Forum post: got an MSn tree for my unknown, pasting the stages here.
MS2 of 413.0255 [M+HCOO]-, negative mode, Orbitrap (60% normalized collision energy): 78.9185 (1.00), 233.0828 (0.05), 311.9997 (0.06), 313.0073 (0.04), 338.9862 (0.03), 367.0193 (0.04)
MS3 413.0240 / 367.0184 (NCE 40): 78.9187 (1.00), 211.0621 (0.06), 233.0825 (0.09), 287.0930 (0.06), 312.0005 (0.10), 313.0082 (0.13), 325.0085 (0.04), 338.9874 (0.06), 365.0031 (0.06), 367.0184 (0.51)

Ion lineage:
C18H14BrN4O3-, minus CH2O2 gives C17H12BrN4O-
formula	C17H13BrN4O
smiles	C=CC(=O)Nc1ccc2ncnc(Nc3cccc(Br)c3)c2c1
reported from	Homo sapiens
